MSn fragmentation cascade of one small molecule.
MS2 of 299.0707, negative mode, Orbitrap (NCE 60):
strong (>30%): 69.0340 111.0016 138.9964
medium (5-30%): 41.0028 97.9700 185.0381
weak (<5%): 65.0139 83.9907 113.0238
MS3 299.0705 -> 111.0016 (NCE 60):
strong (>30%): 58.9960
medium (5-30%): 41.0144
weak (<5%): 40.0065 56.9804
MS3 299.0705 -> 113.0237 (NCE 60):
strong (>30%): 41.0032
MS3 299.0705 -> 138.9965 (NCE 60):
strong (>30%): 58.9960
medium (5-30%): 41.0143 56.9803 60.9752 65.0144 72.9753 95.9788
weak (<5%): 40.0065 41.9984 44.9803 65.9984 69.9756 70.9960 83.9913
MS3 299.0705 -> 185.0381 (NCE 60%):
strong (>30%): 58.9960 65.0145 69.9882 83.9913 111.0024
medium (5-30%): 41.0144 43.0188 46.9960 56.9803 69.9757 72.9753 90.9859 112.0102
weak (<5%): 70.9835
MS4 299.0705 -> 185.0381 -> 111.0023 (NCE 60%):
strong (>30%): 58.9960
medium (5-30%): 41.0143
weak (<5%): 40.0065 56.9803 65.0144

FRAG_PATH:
C12H15N2O5S- -(C8H12O5)-> C4H3N2S-
C12H15N2O5S- -(C7H10N2O2S)-> C5H5O3-
C12H15N2O5S- -(C7H12O4)-> C5H3N2OS-
C12H15N2O5S- -(C5H6O3)-> C7H9N2O2S- -(C3H6O2)-> C4H3N2S-
adduct	[M-H]-
formula	C12H16N2O5S
smiles	CCOC(=O)c1sc(NC(=O)CCCC(=O)O)nc1C
